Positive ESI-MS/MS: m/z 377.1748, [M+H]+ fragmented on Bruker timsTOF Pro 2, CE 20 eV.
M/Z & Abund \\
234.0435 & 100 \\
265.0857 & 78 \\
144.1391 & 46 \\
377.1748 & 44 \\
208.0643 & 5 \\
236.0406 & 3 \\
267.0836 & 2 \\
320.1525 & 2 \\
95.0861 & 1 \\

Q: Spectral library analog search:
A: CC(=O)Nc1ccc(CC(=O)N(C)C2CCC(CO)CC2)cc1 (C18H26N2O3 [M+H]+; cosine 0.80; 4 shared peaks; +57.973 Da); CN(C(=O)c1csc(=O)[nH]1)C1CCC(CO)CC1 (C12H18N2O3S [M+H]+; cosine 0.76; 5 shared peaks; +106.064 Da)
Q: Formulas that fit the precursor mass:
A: C10H27ClFN8O2P (+2.2 ppm), C19H25ClN4O2 (+2.4 ppm), C14H22F6N4O (-6.0 ppm), C12H30ClN4O5P (+8.7 ppm); 95 CHNOPSFCl formulas within 10 ppm
Q: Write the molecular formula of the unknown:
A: C19H25ClN4O2
Q: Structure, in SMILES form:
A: Cc1cn(-c2ccccc2Cl)nc1NC(=O)N(C)C1CCC(CO)CC1
